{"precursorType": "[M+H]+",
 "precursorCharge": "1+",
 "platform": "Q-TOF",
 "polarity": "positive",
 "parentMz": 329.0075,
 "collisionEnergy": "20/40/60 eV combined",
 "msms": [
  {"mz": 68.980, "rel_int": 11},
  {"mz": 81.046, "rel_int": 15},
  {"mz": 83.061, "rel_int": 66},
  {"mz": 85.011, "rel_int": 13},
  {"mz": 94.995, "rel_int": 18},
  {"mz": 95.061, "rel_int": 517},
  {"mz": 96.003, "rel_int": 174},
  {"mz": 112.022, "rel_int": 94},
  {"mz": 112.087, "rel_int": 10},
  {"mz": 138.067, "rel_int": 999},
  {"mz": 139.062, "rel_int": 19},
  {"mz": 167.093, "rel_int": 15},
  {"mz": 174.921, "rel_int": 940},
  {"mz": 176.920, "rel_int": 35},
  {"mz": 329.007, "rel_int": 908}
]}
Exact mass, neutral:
327.9993
Which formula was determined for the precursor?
C11H14BrN4OS+
Which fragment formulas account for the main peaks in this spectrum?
174.921 C5H4BrS+, 138.067 C6H8N3O+, 112.022 C5H6NS+, 96.003 C5H4S+, 95.061 C5H7N2+
Annotation, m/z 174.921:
C5H4BrS+
Precursor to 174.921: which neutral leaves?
C6H10N4O
What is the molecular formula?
C11H13BrN4OS
Anyone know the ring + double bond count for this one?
7
Which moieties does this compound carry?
urea, thiophene, pyrazole, aryl bromide
Connectivity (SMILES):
n1(C)nccc1CNC(=O)NCc1ccc(Br)s1
